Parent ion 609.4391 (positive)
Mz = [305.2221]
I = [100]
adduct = [2M+H]+
neutral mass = 304.2151
formula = C18H28N2O2
precursor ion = C36H57N4O4+
instrument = Bruker timsTOF Pro 2
collision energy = 20 eV
ccs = 247.4
